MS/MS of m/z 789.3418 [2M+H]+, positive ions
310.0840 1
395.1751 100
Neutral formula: C18H26N4O4S
MS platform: Bruker timsTOF Pro 2
Which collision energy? 20 eV
Collision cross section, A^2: 256.3
